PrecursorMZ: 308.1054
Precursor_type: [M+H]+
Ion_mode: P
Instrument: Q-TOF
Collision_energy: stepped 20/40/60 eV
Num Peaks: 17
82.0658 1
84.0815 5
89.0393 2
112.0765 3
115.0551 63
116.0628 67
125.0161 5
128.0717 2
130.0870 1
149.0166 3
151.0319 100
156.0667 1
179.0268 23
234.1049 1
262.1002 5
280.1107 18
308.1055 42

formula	C16H18ClNO3
smiles	CC1(C(=O)O)CCN(C(=O)C2(c3ccc(Cl)cc3)CC2)C1
name	1-[1-(4-chlorophenyl)cyclopropanecarbonyl]-3-methylpyrrolidine-3-carboxylic acid
